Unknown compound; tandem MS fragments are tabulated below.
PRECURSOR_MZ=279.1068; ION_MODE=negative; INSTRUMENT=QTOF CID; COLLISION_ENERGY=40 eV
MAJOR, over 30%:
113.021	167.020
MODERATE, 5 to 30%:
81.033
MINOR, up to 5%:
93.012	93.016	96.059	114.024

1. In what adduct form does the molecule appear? [M-H]-
2. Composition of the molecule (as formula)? C13H14F2N4O
3. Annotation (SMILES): CC(NC(=O)Nc1cnn(C)c1)c1ccc(F)c(F)c1
